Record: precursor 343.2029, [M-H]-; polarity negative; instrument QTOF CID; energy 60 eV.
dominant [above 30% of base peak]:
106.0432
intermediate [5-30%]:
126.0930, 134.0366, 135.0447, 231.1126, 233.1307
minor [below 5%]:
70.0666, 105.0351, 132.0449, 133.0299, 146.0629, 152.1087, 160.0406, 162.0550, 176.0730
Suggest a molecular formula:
C20H28N2O3
Structural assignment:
Cc1cc(C(=O)N2CCCN(C(=O)CC3CCCC3)CC2)ccc1O
